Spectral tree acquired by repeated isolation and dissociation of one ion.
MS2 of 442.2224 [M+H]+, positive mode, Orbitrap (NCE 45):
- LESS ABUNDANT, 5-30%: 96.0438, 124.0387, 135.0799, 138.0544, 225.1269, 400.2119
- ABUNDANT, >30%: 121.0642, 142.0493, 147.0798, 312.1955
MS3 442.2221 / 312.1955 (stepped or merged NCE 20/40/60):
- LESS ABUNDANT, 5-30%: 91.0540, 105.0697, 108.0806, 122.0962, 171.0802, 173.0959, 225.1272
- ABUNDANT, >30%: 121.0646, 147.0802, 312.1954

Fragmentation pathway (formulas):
C25H32NO6+, minus C5H6O4 gives C20H26NO2+
Q: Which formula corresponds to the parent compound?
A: C25H31NO6
Q: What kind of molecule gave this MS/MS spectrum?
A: Lipids and lipid-like molecules > Steroids and steroid derivatives > Pregnane steroids
Q: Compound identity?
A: Deflazacort
Q: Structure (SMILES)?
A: CC(=O)OCC(=O)C12N=C(C)OC1CC1C3CCC4=CC(=O)C=CC4(C)C3C(O)CC12C
